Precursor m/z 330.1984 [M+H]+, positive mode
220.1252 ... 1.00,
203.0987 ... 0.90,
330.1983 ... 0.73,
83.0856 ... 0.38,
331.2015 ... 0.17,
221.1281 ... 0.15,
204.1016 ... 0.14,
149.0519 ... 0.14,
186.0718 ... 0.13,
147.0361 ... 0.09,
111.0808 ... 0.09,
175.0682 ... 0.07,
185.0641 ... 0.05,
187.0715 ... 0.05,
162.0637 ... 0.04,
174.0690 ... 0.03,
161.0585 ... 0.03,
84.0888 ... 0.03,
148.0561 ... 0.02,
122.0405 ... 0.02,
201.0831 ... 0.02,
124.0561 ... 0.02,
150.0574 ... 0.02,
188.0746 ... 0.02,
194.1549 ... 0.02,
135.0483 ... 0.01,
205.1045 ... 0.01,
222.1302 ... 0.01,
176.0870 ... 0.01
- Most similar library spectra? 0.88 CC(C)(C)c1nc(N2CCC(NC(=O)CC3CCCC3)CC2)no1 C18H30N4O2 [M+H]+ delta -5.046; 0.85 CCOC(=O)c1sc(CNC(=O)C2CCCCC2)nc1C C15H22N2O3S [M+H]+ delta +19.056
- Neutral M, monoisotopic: 329.1903
- State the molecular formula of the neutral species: C19H24FN3O
- Formula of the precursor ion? C19H25FN3O+
- MS2 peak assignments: 220.1252 C12H15FN3+; 203.0987 C12H12FN2+; 83.0856 C6H11+
- SMILES: N#Cc1cc(F)ccc1N1CCC(NC(=O)CC2CCCC2)CC1
- MS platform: Bruker timsTOF Pro 2
- Which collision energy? stepped 20/40/60 eV
- Collision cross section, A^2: 181.0
